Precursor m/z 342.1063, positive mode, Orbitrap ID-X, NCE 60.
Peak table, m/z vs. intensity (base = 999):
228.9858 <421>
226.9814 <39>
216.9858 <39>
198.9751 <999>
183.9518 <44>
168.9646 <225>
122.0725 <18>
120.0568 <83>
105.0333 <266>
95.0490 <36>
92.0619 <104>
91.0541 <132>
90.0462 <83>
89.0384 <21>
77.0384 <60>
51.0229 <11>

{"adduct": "[M+H]+", "precursor_ion": "C16H25BrNO2+", "formula": "C16H24BrNO2", "rdbe": "5", "smiles": "COc1cc(OC)c(CNC2CCCCCC2)cc1Br"}
